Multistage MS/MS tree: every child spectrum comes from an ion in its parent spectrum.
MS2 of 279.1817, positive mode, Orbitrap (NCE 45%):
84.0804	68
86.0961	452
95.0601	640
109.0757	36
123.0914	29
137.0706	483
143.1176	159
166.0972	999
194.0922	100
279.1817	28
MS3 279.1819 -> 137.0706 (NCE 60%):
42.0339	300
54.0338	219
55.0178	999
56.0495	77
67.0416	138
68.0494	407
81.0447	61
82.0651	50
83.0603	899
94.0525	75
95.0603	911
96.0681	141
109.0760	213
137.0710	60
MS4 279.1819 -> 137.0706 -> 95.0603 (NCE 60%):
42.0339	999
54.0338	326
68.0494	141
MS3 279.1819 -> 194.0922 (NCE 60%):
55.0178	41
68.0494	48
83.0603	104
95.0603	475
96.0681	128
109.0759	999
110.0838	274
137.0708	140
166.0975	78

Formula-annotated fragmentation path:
C14H23N4O2+ -(C7H14N2O)-> C7H9N2O+ -(C2H2O)-> C5H7N2+
C14H23N4O2+ -(C5H11N)-> C9H12N3O2+
Precursor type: [M+H]+. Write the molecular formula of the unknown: C14H22N4O2. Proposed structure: Cn1cncc1CCC(=O)NCC(=O)N1CCCCC1.
